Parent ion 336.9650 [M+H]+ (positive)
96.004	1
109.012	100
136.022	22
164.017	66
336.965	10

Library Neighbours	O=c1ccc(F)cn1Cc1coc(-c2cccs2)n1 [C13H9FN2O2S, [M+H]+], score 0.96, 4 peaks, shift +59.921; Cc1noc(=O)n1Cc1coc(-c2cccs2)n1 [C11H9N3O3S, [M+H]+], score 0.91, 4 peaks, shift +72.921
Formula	C13H9BrN2O2S
Precursor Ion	C13H10BrN2O2S+
Fragments	164.017 C8H6NOS+; 136.022 C7H6NS+
Smiles	O=c1ccc(Br)cn1Cc1coc(-c2cccs2)n1
Instrument	Bruker timsTOF Pro 2
Collision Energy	20/40/60 eV combined
Ccs	161.9
